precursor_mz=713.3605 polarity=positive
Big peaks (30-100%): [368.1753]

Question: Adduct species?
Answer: [2M+Na]+
Question: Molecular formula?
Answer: C19H24FN3O2
Question: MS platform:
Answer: Bruker timsTOF Pro 2
Question: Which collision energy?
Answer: 60 eV
Question: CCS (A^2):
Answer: 258.3
